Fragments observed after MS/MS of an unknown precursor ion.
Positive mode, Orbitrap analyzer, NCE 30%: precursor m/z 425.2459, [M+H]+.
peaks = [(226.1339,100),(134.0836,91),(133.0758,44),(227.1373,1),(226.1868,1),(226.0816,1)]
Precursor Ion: C26H29N6+
Formula: C26H28N6
Rdbe: 16
Class: Pyridines and derivatives / 2-pyridylmethylamines
Smiles: c1cccnc1CN(CCN(Cc1ccccn1)Cc1ccccn1)Cc1ccccn1
Name: TPEN
